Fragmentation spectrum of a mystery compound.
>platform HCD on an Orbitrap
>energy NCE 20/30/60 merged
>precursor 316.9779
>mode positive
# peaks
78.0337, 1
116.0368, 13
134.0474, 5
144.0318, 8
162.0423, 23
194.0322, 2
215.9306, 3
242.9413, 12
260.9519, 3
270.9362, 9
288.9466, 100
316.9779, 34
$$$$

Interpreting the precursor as [M+H]+ gives M = 316.9779 - 1.0073, i.e. 315.9706 Da.
The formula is C10H9IN2O2 (-0.8 ppm, RDBE 7).
Product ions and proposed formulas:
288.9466 C8H6IN2O2+, loss of ethylene (C2H4)
270.9362 C8H4IN2O+, loss of ethanol (C2H6O)
242.9413 C7H4IN2+, loss of C3H6O2
162.0423 C8H6N2O2+, loss of C2H4I
144.0318 C8H4N2O+, loss of C2H6IO
134.0474 C7H6N2O+, loss of C3H4IO
116.0368 C7H4N2+, loss of C3H6IO2
Fragment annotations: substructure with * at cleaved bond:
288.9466 *OC(=O)c1cn2cc(I)ccc2n1
270.9362 *C(=O)c1cn2cc(I)ccc2n1
242.9413 *c1cn2cc(I)ccc2n1
162.0423 *OC(=O)c1cn2cc(*)ccc2n1
The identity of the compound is CCOC(=O)c1cn2cc(I)ccc2n1, formula C10H9IN2O2.
